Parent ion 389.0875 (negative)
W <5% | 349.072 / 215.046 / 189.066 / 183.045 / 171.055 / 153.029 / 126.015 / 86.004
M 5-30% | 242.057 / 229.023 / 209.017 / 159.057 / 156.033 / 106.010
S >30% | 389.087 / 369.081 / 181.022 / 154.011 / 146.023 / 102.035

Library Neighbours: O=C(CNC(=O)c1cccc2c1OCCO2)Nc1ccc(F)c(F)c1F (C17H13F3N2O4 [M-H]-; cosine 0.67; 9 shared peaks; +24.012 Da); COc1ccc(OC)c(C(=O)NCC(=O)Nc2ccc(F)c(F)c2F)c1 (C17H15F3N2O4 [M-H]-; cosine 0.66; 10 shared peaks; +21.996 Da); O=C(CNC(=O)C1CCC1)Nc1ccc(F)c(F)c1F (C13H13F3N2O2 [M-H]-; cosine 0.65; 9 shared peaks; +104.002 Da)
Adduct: [M-H]-
Neutral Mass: 390.0940
Formula: C18H13F3N4O3
Precursor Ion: C18H12F3N4O3-
Smiles: Cn1nc(C(=O)NCC(=O)Nc2ccc(F)c(F)c2F)c2ccccc2c1=O
Instrument: Bruker timsTOF Pro 2
Collision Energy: stepped 20/40/60 eV
Ccs: 188.1
